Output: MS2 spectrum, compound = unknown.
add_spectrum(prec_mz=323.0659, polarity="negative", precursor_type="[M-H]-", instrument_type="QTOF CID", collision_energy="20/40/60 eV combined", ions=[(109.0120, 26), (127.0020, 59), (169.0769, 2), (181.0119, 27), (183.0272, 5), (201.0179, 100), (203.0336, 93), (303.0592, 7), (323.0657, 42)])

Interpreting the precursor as [M-H]- gives M = 323.0659 + 1.0073, i.e. 324.0732 Da.
Accurate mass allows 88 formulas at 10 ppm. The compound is C18H13FN2OS (-0.3 ppm, 13 rings plus double bonds).
Product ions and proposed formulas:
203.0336 C12H8FS-, loss of C6H4N2O
201.0179 C12H6FS-, loss of C6H6N2O
181.0119 C12H5S-, loss of C6H7FN2O
127.0020 C6H4FS-, loss of C12H8N2O
109.0120 C6H5S-, loss of C12H7FN2O
Substructures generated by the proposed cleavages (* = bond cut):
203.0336 *c1c(F)cccc1Sc1ccccc1
201.0179 *c1c(F)cccc1Sc1ccccc1
181.0119 *c1cccc(Sc2ccccc2)c1*
127.0020 *Sc1cccc(F)c1*
These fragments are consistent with 2-fluoro-6-(phenylsulfanyl)-N-(pyridin-4-yl)benzamide, C18H13FN2OS (O=C(Nc1ccncc1)c1c(F)cccc1Sc1ccccc1).
